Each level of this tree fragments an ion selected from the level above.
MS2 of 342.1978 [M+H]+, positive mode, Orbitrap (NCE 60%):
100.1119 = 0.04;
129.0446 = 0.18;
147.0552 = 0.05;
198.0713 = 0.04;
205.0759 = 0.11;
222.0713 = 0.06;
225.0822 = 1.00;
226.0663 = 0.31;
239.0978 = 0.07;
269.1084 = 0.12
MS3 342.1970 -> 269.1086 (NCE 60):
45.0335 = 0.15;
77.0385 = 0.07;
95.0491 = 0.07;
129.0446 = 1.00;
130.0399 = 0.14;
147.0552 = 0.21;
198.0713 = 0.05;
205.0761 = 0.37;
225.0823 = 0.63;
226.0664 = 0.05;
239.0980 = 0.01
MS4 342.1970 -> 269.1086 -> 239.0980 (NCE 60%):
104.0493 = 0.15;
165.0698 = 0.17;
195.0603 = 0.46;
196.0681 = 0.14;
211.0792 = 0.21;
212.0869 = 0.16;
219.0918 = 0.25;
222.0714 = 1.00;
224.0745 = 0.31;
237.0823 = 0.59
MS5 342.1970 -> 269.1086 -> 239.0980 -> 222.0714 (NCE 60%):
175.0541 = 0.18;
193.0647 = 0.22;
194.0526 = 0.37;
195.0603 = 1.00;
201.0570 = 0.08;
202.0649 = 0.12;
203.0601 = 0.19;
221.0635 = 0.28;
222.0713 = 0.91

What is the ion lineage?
C20H25FN3O+ -(C4H11N)-> C16H14FN2O+ -(CH2O)-> C15H12FN2+ -(H3N)-> C15H9FN+
Q: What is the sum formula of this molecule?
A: C20H24FN3O
Q: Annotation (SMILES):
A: C(CN(CC)CC)N1C(=O)c2ccccc2NC1c1cccc(F)c1
